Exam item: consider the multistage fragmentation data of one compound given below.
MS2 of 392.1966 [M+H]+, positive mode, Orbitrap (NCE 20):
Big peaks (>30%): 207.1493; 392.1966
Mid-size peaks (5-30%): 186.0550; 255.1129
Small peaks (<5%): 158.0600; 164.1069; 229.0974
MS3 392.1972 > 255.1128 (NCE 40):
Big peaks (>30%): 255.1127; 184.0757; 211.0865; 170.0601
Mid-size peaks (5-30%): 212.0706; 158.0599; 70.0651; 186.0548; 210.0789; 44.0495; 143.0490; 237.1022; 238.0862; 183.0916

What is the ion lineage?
C23H26N3O3+ -(C8H11NO)-> C15H15N2O2+
1. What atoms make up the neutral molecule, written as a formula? C23H25N3O3
2. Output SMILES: CCOc1ccccc1N1CCN(C(=O)Cc2cc3ccccc3c(=O)[nH]2)CC1
